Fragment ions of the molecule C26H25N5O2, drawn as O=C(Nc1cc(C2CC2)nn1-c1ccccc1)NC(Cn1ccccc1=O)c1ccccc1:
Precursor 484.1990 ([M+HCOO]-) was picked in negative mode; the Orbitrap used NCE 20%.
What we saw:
[94.0293, 17 / 198.1030, 81 / 343.1560, 100 / 438.1940, 2]
